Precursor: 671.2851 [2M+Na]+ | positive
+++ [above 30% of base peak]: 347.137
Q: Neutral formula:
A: C19H20N2O3
Q: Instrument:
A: Bruker timsTOF Pro 2
Q: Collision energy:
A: 40 eV
Q: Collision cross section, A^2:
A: 249.8
